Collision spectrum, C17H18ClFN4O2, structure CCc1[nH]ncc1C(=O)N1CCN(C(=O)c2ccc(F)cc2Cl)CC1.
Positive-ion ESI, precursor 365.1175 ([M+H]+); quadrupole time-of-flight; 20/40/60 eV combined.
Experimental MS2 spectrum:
95.061: 4
108.033: 2
123.056: 100
128.991: 8 (C6H3ClF+)
156.987: 27 (C7H3ClFO+)
243.070: 4 (C11H13ClFN2O+)
365.118: 2 (C17H19ClFN4O2+)
CCS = 187.1
